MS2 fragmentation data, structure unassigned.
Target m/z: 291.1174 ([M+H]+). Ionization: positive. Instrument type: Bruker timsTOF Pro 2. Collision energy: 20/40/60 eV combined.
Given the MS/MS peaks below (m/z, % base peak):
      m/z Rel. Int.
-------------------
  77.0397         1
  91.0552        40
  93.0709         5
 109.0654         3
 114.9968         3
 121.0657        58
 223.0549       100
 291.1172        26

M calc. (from [M+H]+): 291.1174 - 1.0073 = 290.1101 Da
Mass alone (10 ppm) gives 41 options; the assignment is C15H18N2O2S, error +4.2 ppm, RDBE 8.
Working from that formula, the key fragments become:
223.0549 C10H11N2O2S+, loss of C5H8
121.0657 C8H9O+, loss of C7H10N2OS
114.9968 C3H3N2OS+, loss of C12H16O
109.0654 C7H9O+, loss of C8H10N2OS
93.0709 C7H9+, loss of C8H10N2O2S
91.0552 C7H7+, loss of C8H12N2O2S; benzyl/tropylium
Cleavage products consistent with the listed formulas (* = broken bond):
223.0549 *Sc1nnc(Cc2ccccc2OC)o1
121.0657 *Cc1ccccc1OC
114.9968 *Cc1nnc(S*)o1
109.0654 *c1ccccc1OC
Spectrum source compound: COc1ccccc1Cc1nnc(SC2CCCC2)o1, C15H18N2O2S.
